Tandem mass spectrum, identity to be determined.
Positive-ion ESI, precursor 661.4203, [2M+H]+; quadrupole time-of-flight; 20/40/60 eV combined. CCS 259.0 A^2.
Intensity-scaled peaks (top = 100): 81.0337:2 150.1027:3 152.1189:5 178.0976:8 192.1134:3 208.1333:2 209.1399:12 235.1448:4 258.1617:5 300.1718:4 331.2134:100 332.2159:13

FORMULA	C18H26N4O2
SMILES	Cc1c(C2C(NC(C)CCc3ccco3)CC(=O)N2C)cnn1C
